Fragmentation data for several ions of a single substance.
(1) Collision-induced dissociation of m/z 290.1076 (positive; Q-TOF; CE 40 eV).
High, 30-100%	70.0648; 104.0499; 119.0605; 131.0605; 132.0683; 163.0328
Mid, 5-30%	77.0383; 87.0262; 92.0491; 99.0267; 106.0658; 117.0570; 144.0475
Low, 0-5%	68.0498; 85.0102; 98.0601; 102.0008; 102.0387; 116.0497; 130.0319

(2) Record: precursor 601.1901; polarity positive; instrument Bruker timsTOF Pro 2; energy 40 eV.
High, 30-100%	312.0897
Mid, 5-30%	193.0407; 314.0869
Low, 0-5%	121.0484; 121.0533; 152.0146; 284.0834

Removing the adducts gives 289.1003 from 290.1076 as [M+H]+; 289.1004 from 601.1901 as [2M+Na]+.
Question: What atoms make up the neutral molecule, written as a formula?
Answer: C13H15N5OS
Question: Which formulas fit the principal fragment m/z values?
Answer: from the [2M+Na]+ precursor, 312.0897 C13H15N5NaOS+, 152.0146 C5H7NNaOS+
Question: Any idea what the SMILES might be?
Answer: C(=O)(CSCc1nnnn1-c1ccccc1)NC1CC1
